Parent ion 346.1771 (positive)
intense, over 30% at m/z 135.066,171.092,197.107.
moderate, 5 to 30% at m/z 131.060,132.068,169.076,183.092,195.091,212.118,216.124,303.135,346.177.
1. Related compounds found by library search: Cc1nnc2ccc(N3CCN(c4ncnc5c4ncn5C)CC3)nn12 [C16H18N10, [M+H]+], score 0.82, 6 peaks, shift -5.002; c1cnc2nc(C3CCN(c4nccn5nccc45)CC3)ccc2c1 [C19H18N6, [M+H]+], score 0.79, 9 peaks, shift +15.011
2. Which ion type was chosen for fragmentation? [M+H]+
3. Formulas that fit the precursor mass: C19H19N7 (-1.1 ppm), C14H30F2NO2PS (-1.4 ppm), C16H28FN3S2 (-3.0 ppm); 24 CHNOPSFCl formulas within 5 ppm
4. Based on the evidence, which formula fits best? C19H19N7
5. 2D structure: Cc1nnc2c(N3CCC(c4ccc5cccnc5n4)CC3)nccn12
6. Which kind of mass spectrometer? Orbitrap ID-X
7. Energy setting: NCE 45
